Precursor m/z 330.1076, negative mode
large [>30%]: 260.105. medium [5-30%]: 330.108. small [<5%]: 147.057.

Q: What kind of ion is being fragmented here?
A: [M-H]-
Q: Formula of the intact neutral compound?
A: C14H16F3N3O3
Q: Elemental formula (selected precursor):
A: C14H15F3N3O3-
Q: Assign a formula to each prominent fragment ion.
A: 260.105 C13H14N3O3-
Q: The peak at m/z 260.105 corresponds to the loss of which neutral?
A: CHF3
Q: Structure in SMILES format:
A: COc1ccn2c(C(=O)NC(C)(C)C(O)C(F)(F)F)cnc2c1
Q: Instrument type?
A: Bruker timsTOF Pro 2
Q: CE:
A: 20 eV
Q: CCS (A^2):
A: 171.7
